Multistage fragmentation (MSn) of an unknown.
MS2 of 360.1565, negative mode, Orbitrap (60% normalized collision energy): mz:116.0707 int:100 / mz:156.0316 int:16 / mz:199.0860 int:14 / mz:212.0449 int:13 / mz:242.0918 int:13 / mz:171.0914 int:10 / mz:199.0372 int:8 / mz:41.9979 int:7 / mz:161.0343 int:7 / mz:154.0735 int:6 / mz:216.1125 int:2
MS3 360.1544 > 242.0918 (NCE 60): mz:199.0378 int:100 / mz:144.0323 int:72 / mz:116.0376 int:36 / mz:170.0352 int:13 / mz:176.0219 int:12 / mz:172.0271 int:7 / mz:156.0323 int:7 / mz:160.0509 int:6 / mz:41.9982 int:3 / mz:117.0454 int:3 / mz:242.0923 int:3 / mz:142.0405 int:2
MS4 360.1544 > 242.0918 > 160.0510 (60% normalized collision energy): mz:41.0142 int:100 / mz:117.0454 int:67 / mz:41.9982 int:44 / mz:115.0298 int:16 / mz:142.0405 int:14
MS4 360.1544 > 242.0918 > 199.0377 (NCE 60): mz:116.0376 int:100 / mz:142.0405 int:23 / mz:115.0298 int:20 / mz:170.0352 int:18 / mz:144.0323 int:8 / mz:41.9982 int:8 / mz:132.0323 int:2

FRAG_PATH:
C18H22N3O5- -(C5H10O3)-> C13H12N3O2- -(C3H7)-> C10H5N3O2-
Ionization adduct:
[M-H]-
Proposed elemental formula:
C18H23N3O5
Which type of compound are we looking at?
Carboxylic acids and derivatives
Can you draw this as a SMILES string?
CC(C)C(NC(=O)C(C(C)C)n1c(=O)[nH]c2ccccc2c1=O)C(=O)O
